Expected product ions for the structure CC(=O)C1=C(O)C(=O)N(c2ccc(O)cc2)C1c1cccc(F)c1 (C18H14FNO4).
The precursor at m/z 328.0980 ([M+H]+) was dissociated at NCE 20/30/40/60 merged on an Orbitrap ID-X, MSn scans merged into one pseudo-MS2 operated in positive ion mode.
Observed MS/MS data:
Low, up to 5%: m/z 109.0521 [C6H7NO+]; 110.0598 [C6H8NO+]; 113.0395; 130.0132
Mid, 5 to 30%: m/z 51.0229 [C4H3+]; 91.0541 [C7H7+]; 101.0384; 119.0490; 209.0610; 310.0874 [C18H13FNO3+]; 328.0973 [C18H15FNO4+]
High, over 30%: m/z 43.0178 [C2H3O+]; 75.0228 [C6H3+]; 121.0447 [C8H6F+]; 149.0396 [C9H6FO+]; 191.0501 [C11H8FO2+]
